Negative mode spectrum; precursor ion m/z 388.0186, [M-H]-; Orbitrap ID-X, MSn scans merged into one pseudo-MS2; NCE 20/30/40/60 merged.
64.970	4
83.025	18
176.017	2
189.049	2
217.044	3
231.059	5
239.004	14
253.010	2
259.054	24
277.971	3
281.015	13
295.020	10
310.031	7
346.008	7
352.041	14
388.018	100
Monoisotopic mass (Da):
389.0271
Predicted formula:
C14H16ClN3O4S2
Compound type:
Benzenesulfonamides
Name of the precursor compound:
PIK-93
Structure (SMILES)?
CC(=O)Nc1nc(C)c(-c2ccc(Cl)c(S(=O)(=O)NCCO)c2)s1
